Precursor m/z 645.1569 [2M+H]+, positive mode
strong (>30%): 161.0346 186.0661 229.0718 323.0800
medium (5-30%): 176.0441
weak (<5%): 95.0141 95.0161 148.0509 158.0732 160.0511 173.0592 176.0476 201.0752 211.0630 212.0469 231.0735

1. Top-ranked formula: C13H14N4O4S
2. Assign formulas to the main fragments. 229.0718 C11H9N4O2+
3. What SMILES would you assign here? CCS(=O)(=O)CCc1noc(-c2cccc3[nH]c(=O)[nH]c23)n1
4. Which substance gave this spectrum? 4-{3-[2-(ethanesulfonyl)ethyl]-1,2,4-oxadiazol-5-yl}-2,3-dihydro-1H-1,3-benzodiazol-2-one
5. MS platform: Bruker timsTOF Pro 2
6. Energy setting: 60 eV
7. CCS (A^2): 230.3
